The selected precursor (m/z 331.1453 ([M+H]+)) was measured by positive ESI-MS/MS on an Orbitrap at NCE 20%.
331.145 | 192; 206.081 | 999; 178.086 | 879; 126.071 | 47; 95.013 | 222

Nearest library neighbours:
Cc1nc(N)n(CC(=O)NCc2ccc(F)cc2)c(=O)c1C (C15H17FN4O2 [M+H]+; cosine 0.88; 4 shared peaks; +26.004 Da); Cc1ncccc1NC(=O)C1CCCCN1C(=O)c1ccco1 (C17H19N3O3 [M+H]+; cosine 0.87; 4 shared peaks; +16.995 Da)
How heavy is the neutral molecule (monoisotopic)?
330.1380
Provide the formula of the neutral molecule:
C18H19FN2O3
Compute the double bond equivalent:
10
Please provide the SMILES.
CN(C(=O)C1CCN(C(=O)c2ccoc2)CC1)c1ccccc1F
